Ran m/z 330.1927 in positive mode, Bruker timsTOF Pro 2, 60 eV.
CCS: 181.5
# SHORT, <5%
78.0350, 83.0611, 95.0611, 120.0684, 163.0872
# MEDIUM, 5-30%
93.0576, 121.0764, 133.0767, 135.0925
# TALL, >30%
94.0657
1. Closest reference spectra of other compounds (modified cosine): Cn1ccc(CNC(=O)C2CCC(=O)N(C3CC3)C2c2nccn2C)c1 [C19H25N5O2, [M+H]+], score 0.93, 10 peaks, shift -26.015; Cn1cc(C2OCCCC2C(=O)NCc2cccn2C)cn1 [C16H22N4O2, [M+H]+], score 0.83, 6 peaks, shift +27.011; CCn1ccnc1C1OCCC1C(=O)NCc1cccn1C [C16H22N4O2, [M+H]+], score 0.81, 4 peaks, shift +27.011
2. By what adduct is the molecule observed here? [M+H]+
3. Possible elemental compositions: C17H23N5O2 (+0.8 ppm), C9H27N7O4S (+2.7 ppm), C15H28N3O3P (-4.3 ppm), C14H27N5O2S (-9.5 ppm); 26 CHNOPSFCl formulas within 10 ppm
4. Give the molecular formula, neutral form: C17H23N5O2
5. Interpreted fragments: 135.0925 C8H11N2+; 121.0764 C7H9N2+; 94.0657 C6H8N+
6. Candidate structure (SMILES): CN1C(=O)CCC(C(=O)NCc2ccn(C)c2)C1c1nccn1C
